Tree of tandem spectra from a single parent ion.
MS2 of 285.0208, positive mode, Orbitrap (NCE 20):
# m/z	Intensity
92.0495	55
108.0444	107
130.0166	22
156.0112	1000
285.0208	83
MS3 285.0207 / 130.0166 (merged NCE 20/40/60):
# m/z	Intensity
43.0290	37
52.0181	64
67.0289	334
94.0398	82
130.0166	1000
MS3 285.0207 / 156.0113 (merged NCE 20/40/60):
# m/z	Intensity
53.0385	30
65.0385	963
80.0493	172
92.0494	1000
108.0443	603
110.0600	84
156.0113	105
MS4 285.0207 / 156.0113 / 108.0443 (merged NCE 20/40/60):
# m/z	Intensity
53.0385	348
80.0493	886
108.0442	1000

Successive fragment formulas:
C10H10ClN4O2S+, minus C6H5NO2S gives C4H5ClN3+
C10H10ClN4O2S+, minus C4H4ClN3 gives C6H6NO2S+, minus OS gives C6H6NO+
{"adduct": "[M+H]+", "formula": "C10H9ClN4O2S", "class": "Benzene and substituted derivatives / Benzenesulfonamides", "smiles": "Nc1ccc(S(=O)(=O)Nc2ccc(Cl)nn2)cc1", "name": "Sulfachloropyridazine"}
